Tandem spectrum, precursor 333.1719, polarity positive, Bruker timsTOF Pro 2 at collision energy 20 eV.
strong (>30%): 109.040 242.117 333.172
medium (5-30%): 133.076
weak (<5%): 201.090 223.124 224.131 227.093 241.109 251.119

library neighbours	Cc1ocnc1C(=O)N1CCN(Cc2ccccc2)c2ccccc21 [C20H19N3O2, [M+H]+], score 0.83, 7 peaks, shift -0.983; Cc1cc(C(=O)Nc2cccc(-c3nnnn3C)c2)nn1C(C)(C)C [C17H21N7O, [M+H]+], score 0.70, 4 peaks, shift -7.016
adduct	[M+H]+
neutral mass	332.1637
candidate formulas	C17H29FOS2 (+0.7 ppm), C20H20N4O (+2.7 ppm), C16H28O5S (-3.4 ppm), C11H23F3N4O4 (-7.6 ppm), C13H25N4O4P (+9.9 ppm); 42 CHNOPSFCl formulas within 10 ppm
formula	C20H20N4O
fragments	242.117 C13H14N4O+; 241.109 C13H13N4O+; 224.131 C15H16N2+; 223.124 C15H15N2+; 133.076 C8H9N2+; 109.040 C5H5N2O+
smiles	Cn1cnc(C(=O)N2CCN(Cc3ccccc3)c3ccccc32)c1
name	1-benzyl-4-(1-methyl-1H-imidazole-4-carbonyl)-1,2,3,4-tetrahydroquinoxaline
